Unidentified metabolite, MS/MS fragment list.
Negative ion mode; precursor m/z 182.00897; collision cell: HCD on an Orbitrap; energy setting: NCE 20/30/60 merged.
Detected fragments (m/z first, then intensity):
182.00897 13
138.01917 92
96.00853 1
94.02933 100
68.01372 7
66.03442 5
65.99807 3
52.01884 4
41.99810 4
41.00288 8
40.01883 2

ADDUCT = [M-H]-
FORMULA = C7H5NO5
CLASS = Pyridines and derivatives / Pyridinecarboxylic acids and derivatives
GROUPS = carboxylic acid; pyridine
NAME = Chelidamic acid
SMILES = O=C(O)c1cc(=O)cc(C(=O)O)[nH]1
